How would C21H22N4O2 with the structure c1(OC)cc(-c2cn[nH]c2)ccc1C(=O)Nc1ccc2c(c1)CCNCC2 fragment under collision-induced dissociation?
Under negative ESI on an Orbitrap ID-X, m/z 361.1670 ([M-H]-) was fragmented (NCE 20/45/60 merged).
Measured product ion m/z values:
361.1651/100 [C21H21N4O2-]
346.1415/33 [C20H18N4O2-]
345.1339/19 [C20H17N4O2-]
185.0348/15 [C10H5N2O2-]
173.0712/5 [C10H9N2O-]
158.0480/15 [C9H6N2O-]
147.0447/7
130.0531/23 [C8H6N2-]
